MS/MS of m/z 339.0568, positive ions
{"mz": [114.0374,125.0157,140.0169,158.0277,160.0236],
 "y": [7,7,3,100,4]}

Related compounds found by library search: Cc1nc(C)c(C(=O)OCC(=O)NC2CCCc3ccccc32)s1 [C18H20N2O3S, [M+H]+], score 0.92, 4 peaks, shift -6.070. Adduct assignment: [M+H]+. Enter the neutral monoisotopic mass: 338.0492. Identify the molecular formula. C15H15ClN2O3S. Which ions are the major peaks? 158.0277 C6H8NO2S+; 125.0157 C7H6Cl+; 114.0374 C5H8NS+. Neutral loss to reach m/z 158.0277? C9H8ClNO. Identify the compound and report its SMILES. Cc1nc(C)c(C(=O)OCC(=O)NCc2ccccc2Cl)s1. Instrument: Bruker timsTOF Pro 2. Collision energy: 40 eV. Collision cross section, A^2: 183.6.
